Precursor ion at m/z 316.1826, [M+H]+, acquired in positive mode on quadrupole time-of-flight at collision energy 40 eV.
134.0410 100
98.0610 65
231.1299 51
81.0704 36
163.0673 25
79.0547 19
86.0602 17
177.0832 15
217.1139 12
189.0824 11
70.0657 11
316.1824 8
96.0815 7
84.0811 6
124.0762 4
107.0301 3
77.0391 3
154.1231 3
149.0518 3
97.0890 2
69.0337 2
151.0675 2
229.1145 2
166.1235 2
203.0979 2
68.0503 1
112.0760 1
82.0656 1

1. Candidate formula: C18H22FN3O
2. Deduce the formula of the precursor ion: C18H23FN3O+
3. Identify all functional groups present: lactam, tertiary amine, nitrile, benzene ring, piperidine, aryl fluoride
4. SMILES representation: C1CCC(CN2CCCC2=O)N(Cc2ccc(C#N)c(F)c2)C1
